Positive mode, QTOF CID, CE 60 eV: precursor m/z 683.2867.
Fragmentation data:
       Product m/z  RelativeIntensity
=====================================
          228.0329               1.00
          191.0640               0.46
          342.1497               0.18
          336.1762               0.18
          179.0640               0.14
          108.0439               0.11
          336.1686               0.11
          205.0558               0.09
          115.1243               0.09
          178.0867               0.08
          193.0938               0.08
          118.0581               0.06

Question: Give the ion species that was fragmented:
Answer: [2M+H]+
Question: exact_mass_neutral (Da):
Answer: 341.1409
Question: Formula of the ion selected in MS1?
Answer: C30H47N6O8S2+
Question: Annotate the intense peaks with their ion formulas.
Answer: 228.0329 C9H10NO4S+, 178.0867 C10H12NO2+, 115.1243 C6H15N2+, 108.0439 C6H6NO+
Question: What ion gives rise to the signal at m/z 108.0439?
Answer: C6H6NO+
Question: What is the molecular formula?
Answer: C15H23N3O4S
Question: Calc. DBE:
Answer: 6
Question: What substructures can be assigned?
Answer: amide, methoxy, tertiary amine, sulfonamide, benzene ring, piperazine
Question: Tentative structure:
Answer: CNS(=O)(=O)c1cc(C(=O)N2CCN(C)CC2C)ccc1OC
